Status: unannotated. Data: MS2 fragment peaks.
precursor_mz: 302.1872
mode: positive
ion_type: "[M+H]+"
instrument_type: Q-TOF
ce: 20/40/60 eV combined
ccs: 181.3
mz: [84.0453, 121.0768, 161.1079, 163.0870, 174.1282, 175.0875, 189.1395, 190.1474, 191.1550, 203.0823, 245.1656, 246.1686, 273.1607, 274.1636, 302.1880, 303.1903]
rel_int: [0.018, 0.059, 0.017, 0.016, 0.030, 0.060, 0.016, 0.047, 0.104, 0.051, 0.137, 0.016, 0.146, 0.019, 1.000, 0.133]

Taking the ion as [M+H]+, the neutral mass is 302.1872 - 1.0073 = 301.1799 Da.
There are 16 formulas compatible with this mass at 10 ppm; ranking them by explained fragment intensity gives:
C17H23N3O2 +3.0 ppm, 81%
C8H25FN7O2P +2.6 ppm, 72%
C12H24ClN7 +5.8 ppm, 71%
C10H20FN9O +8.1 ppm, 68%
C14H24FN3O3 -0.8 ppm, 43%
Assigned: C17H23N3O2; ppm error +3.0; rings + double bonds 8.
Assigned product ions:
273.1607 C16H21N2O2+, loss of CH3N
245.1656 C15H21N2O+, loss of C2H3NO
203.0823 C11H11N2O2+, loss of C6H13N
191.1550 C12H19N2+, loss of C5H5NO2
190.1474 C12H18N2+, loss of C5H6NO2
175.0875 C10H11N2O+, loss of C7H13NO
121.0768 C7H9N2+, loss of C10H15NO2
For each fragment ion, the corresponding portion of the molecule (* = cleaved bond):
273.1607 *C(=O)CC(*)C(=O)Nc1cccc(N2CCCCCC2)c1
203.0823 *c1cccc(NC(=O)C2CNC(=O)C2)c1
191.1550 *Nc1cccc(N2CCCCCC2)c1
190.1474 *Nc1cccc(N2CCCCCC2)c1
Correct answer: O=C1CC(C(=O)Nc2cccc(N3CCCCCC3)c2)CN1 with formula C17H23N3O2
